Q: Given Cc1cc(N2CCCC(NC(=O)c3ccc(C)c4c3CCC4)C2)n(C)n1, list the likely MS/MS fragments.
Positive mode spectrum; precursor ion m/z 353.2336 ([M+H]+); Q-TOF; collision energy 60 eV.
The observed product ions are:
over 30%	91.0548 [C7H7+] 116.0624 [C9H8+] 131.0859 [C10H11+] 159.0811 [C11H11O+]
5 to 30%	115.0547 [C9H7+] 122.0726 [C6H8N3+] 124.0875 [C6H10N3+] 129.0704 [C10H9+] 148.0874 [C8H10N3+] 162.1031 [C9H12N3+]
up to 5%	83.0609 [C4H7N2+] 95.0609 [C5H7N2+] 103.0546 [C8H7+] 109.0771 [C6H9N2+] 110.0721 [C5H8N3+] 128.0626 [C10H8+] 150.1032 [C8H12N3+] 163.1104 178.1346 [C10H16N3+] 200.1074 [C13H14NO+]
Ion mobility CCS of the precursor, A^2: 189.1
